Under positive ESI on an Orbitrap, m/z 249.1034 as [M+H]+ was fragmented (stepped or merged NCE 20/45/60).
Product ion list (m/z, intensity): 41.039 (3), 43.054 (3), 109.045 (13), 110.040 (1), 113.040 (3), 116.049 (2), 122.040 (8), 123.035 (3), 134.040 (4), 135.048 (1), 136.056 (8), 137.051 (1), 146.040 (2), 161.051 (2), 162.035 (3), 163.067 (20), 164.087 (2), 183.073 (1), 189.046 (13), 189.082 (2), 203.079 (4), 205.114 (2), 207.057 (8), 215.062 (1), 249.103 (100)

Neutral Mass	248.0961
Fragments	207.057 C10H8FN2O2+, 189.046 C10H6FN2O+, 163.067 C9H8FN2+, 109.045 C7H6F+
Diagnostic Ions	109.045 = fluorobenzyl
Formula	C13H13FN2O2
Smiles	CC(C)c1c(C(=O)O)cnn1-c1ccc(F)cc1
